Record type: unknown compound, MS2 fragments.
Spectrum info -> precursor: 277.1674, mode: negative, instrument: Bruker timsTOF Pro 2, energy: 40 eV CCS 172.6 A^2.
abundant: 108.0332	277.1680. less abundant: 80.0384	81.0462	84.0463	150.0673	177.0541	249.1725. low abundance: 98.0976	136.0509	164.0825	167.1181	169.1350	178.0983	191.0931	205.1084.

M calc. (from [M-H]-): 277.1674 + 1.0073 = 278.1747 Da
Q: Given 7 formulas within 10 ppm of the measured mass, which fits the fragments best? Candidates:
C14H22N4O2 +1.4 ppm, 96%
C11H23FN4O3 -2.7 ppm, 30%
C12H27N2O3P -4.5 ppm, 22%
C9H23ClN8 +4.5 ppm, 79%
C13H26O6 +6.2 ppm, 11%
Flag: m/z 249.1725 has no C9H23ClN8-derived formula; C14H22N4O2 gives C13H21N4O-.
Fragment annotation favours C14H22N4O2, with a +1.4 ppm error and RDBE of 6.
Diagnostic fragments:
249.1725 C13H21N4O-, loss of carbon monoxide (CO)
177.0541 C8H7N3O2-, loss of C6H14N
150.0673 C7H8N3O-, loss of C7H13NO
108.0332 C5H4N2O-, loss of C9H17N2O
84.0463 C4H6NO-, loss of C10H15N3O
81.0462 C4H5N2-, loss of C10H16N2O2
80.0384 C4H4N2-, loss of C10H17N2O2
Fragments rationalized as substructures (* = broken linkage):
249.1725 *C(C)N(CCN(*)CC(C)C)C(=O)c1cn[nH]c1C
177.0541 *C(=O)C(C)N(*)C(=O)c1cn[nH]c1C
108.0332 *C(=O)c1cn[nH]c1C
81.0462 *c1cn[nH]c1C
Record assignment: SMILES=Cc1[nH]ncc1C(=O)N1CCN(CC(C)C)C(=O)C1C; formula=C14H22N4O2
